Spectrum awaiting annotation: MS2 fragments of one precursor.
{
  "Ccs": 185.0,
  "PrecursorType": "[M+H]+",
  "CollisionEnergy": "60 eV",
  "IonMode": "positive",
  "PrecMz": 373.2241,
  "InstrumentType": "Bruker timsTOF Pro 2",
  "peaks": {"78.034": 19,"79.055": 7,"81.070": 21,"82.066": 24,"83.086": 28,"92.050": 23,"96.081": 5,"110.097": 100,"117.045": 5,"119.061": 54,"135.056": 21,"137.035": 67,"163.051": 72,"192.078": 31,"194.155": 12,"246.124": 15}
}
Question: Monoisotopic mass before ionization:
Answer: 372.2161
Question: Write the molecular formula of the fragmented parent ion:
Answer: C20H29N4O3+
Question: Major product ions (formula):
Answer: 163.051 C8H7N2O2+, 137.035 C6H5N2O2+, 110.097 C7H12N+
Question: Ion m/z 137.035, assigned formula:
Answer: C6H5N2O2+
Question: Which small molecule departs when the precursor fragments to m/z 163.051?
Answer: C12H22N2O
Question: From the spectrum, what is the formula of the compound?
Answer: C20H28N4O3
Question: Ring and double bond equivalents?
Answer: 9
Question: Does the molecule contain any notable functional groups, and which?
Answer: amide; tertiary amine; pyridine; piperidine
Question: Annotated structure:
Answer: c12ncccc1oc(=O)n2CCN1CCC(NC(=O)CC2CCCC2)CC1
